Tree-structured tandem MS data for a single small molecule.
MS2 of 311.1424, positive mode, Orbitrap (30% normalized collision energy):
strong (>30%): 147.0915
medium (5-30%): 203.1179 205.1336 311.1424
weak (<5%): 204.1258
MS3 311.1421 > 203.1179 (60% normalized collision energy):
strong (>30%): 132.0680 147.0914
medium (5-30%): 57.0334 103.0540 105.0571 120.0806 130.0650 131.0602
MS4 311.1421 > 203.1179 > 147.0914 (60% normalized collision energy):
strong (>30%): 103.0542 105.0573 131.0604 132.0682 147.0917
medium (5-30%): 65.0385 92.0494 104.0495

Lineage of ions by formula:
C15H23N2O3S+ -(C3H8O2S)-> C12H15N2O+ -(C3H4O)-> C9H11N2+
adduct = [M+H]+
formula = C15H22N2O3S
smiles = CCC(=O)N1CCCc2cc(NS(=O)(=O)C(C)C)ccc21
